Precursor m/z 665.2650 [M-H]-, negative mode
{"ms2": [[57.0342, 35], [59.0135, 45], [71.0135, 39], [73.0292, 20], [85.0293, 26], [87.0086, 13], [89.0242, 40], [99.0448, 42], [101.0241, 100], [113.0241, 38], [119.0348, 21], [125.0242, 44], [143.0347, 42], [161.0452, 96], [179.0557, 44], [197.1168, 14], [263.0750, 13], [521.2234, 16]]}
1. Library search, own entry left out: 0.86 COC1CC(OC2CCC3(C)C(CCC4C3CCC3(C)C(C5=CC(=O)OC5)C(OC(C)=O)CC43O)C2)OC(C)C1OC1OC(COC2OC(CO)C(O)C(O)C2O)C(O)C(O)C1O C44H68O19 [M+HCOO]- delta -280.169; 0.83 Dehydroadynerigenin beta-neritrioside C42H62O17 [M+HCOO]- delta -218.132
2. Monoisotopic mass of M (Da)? 666.2735
3. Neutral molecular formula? C29H46O17
4. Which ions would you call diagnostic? 113.0241 = hexuronic-acid or hexose ring fragment; 59.0135 = acetate or sugar cross-ring ion
5. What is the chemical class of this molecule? Lipids and lipid-like molecules / Saccharolipids
6. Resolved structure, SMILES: C=CC(C)(CCC=C(C)C(=O)OC)OC1OC(COC(=O)CC(C)(O)CC(=O)O)C(OC2OC(CO)C(O)C(O)C2O)C(O)C1O
7. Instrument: Orbitrap ID-X
8. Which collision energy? NCE 30%
